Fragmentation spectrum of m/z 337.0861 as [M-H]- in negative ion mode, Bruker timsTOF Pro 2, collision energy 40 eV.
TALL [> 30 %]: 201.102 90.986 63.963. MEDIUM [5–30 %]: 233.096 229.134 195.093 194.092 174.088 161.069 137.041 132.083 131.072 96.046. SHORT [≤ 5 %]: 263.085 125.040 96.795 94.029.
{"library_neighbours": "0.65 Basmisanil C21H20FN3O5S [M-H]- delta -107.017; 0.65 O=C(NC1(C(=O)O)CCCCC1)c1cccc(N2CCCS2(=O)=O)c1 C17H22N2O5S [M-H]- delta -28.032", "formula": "C15H18N2O5S", "precursor_ion": "C15H17N2O5S-", "fragments": "201.102 C12H13N2O-, 132.083 C9H10N-, 96.046 C5H6NO-, 90.986 C2H3O2S-, 63.963 O2S-", "name": "2-{N-cyclopropyl-1-[3-(1,1-dioxo-1lambda6,2-thiazolidin-2-yl)phenyl]formamido}acetic acid", "smiles": "O=C(O)CN(C(=O)c1cccc(N2CCCS2(=O)=O)c1)C1CC1"}
